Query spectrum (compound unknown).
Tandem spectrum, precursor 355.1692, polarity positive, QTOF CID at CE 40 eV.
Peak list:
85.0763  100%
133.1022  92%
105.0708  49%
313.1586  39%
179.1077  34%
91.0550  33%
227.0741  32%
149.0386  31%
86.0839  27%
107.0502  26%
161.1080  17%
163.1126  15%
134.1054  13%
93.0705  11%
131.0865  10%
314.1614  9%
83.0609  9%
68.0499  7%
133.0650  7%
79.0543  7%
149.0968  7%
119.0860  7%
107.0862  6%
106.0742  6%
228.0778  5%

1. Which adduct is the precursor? [M+H]+
2. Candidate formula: C17H26N2O4S
3. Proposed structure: COc1ccc(C(C)(C)C)cc1S(=O)(=O)N1CCN(C(C)=O)CC1
4. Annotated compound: 1-[4-(5-tert-butyl-2-methoxybenzenesulfonyl)piperazin-1-yl]ethan-1-one
